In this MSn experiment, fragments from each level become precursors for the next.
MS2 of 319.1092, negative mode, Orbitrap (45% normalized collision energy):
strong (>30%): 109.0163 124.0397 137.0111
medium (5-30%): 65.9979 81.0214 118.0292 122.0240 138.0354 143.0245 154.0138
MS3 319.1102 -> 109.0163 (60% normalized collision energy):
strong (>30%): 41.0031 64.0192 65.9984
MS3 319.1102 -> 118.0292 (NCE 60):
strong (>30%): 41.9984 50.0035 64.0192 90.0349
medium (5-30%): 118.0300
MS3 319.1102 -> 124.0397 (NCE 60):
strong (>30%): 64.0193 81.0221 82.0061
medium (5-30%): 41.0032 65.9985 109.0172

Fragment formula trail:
C16H16FN2O4- -(C11H13FNO2)-> C5H3NO2-
C16H16FN2O4- -(C9H12FNO3)-> C7H4NO-
C16H16FN2O4- -(C10H10FNO2)-> C6H6NO2-
Question: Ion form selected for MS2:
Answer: [M-H]-
Question: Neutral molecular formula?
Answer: C16H17FN2O4
Question: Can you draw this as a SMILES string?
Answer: O(C)c1cc(=O)[nH]cc1C(=O)NC(C)c1ccc(OC)c(F)c1
